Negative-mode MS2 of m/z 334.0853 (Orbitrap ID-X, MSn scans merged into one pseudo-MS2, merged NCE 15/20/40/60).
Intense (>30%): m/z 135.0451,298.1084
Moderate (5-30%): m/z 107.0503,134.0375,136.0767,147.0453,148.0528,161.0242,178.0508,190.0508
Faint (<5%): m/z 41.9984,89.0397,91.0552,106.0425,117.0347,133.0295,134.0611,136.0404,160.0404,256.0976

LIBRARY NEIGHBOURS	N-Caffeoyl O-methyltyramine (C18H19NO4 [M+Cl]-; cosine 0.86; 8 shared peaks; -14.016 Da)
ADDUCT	[M+Cl]-
NEUTRAL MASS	299.1158
CANDIDATE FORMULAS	C17H17NO4 (+0.5 ppm), C12H20F3NO2S (-2.6 ppm), C11H18N5O3P (+3.9 ppm); 16 CHNOPSFCl formulas within 5 ppm
FORMULA	C17H17NO4
FRAGMENTS	298.1084 C17H16NO4-, 178.0508 C9H8NO3-, 135.0451 C8H7O2-
RDBE	10
CLASS	Phenylpropanoids and polyketides > Cinnamic acids and derivatives
NAME	n-trans-caffeoyltyramine
SMILES	C(=O)(C=Cc1ccc(O)c(O)c1)NCCc1ccc(O)cc1
